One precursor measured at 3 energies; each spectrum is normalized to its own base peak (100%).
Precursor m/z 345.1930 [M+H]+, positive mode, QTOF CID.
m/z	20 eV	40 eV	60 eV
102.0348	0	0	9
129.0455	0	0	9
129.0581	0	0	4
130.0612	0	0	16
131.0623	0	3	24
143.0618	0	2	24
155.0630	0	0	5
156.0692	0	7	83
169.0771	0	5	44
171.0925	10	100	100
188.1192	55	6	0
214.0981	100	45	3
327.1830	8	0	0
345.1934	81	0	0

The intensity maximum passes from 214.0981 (C12H12N3O+) at low energy to 171.0925 (C11H11N2+) at high energy.
Formula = C18H24N4O3
Smiles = C1COCCC1(O)CNC(=O)NCc1nc2ccccc2n1C1CC1
